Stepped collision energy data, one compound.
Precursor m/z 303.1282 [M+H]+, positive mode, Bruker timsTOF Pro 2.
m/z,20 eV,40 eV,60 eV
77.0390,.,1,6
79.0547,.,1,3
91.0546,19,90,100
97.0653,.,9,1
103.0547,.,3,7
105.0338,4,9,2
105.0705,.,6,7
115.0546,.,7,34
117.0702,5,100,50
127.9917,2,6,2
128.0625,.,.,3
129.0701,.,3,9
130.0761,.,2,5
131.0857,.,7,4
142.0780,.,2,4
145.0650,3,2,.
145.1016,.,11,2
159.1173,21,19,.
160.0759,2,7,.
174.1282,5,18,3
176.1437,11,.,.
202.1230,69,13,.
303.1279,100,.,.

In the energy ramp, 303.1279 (C15H19N4OS+) starts as the base peak and 91.0546 (C7H7+) ends as it.
- Label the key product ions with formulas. 202.1230 C13H16NO+, 176.1437 C12H18N+, 174.1282 C12H16N+, 159.1173 C12H15+, 145.1016 C11H13+, 117.0702 C9H9+, 115.0546 C9H7+, 91.0546 C7H7+
- Molecular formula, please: C15H18N4OS
- Molecular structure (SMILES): CC1(C)CC(c2ccccc2)N(C(=O)Nc2cnns2)C1
- What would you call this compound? 4,4-dimethyl-2-phenyl-N-(1,2,3-thiadiazol-5-yl)pyrrolidine-1-carboxamide
